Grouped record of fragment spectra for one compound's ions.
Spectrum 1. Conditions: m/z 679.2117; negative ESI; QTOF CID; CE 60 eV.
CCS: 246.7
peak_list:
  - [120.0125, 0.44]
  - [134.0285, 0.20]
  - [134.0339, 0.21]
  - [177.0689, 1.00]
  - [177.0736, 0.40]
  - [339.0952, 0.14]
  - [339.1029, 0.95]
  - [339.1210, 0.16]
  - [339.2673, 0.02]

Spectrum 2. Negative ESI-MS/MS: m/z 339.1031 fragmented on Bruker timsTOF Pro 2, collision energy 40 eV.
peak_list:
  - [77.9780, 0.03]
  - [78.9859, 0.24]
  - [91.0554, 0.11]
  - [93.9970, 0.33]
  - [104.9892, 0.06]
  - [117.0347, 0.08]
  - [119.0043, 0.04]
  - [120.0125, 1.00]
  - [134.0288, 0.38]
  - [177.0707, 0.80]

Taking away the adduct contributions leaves 340.1095 from 679.2117 as [2M-H]-, 340.1104 from 339.1031 as [M-H]-.
Which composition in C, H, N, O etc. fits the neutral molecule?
C15H20N2O5S
Peak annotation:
from the [2M-H]- precursor, 177.0689 C6H13N2O2S-; 134.0285 C4H8NO2S-; 120.0125 C3H6NO2S-
Top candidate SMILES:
CC1CN(C(=O)Cc2ccc(C(=O)O)cc2)CCN1S(C)(=O)=O
